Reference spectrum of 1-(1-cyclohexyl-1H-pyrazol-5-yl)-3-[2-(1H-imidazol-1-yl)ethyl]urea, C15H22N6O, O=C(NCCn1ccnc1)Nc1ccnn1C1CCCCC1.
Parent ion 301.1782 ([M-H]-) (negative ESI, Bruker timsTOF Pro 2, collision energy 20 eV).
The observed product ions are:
m/z	Intensität	Zuordnung
67.0313	0.03	C3H3N2-
82.0416	0.17	C3H4N3-
164.1195	1.00	C9H14N3-
233.1417	0.06	C12H17N4O-
301.1787	0.23	C15H21N6O-
